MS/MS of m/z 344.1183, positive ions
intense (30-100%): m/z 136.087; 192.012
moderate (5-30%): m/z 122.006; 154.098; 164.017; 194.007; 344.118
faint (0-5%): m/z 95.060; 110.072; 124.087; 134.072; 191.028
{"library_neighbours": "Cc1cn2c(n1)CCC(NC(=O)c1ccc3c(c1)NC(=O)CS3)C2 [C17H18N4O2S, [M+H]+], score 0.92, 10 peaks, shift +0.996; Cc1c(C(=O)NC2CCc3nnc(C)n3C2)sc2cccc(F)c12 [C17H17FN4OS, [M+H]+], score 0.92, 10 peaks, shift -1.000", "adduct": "[M+H]+", "candidate_formulas": "C16H17N5O2S (+2.1 ppm), C13H15F2N5O4 (+5.3 ppm), C15H21NO6S (+6.0 ppm), C13H23F2NO3S2 (+6.6 ppm), C13H19Cl2N7 (+9.1 ppm); 73 CHNOPSFCl formulas within 10 ppm", "formula": "C16H17N5O2S", "groups": "amide; lactam; thioether; benzene ring", "smiles": "Cc1nnc2n1CC(NC(=O)c1ccc3c(c1)NC(=O)CS3)CC2", "instrument": "Bruker timsTOF Pro 2", "collision_energy": "40 eV", "ccs": "187.7"}
